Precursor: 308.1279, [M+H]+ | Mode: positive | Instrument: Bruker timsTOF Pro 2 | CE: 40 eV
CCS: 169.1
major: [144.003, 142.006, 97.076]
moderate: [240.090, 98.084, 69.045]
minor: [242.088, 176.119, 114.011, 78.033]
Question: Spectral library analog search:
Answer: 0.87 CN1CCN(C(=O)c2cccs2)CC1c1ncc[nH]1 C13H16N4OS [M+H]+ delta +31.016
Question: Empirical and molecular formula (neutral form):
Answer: C14H18ClN5O
Question: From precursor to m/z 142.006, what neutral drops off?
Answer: C8H14N4
Question: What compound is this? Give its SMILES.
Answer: CN1CCN(C(=O)c2cc(Cl)cn2C)CC1c1ncc[nH]1
